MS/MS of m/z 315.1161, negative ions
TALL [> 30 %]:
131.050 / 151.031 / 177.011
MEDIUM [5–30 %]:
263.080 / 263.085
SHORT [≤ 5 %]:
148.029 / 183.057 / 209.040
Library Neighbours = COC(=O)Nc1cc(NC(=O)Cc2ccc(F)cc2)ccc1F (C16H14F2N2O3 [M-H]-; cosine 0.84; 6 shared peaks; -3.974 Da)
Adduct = [M-H]-
Formula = C17H17FN2O3
Fragments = 177.011 C8H2FN2O2-, 131.050 C9H7O-
Groups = amide; methoxy; carbamate; benzene ring; aryl fluoride
Smiles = COC(=O)Nc1cc(NC(=O)Cc2ccc(C)cc2)ccc1F
Instrument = Bruker timsTOF Pro 2
Collision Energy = 40 eV
Ccs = 182.1
